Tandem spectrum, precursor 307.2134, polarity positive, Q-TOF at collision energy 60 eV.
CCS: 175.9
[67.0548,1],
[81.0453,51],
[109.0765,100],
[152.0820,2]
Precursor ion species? [M+H]+
What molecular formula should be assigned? C16H26N4O2
functional_groups: urea, imidazole
Give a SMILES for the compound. CCn1ccnc1CNC(=O)N1CCOCC(C2CCC2)C1
Record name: 6-cyclobutyl-N-[(1-ethyl-1H-imidazol-2-yl)methyl]-1,4-oxazepane-4-carboxamide
